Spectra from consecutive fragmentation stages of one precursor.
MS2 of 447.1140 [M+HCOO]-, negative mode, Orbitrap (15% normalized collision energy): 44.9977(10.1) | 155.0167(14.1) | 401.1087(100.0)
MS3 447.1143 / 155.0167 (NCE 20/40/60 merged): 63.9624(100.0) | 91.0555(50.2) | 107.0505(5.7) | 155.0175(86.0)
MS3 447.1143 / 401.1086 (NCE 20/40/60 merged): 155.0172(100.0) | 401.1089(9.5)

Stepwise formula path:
C20H20FN4O5S-, minus C13H13FN4O3 gives C7H7O2S-
C20H20FN4O5S-, minus CH2O2 gives C19H18FN4O3S-
Which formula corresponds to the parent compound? C19H19FN4O3S. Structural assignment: Cc1ccc(S(=O)(=O)CCC(=O)Nc2ncn(Cc3cccc(F)c3)n2)cc1.
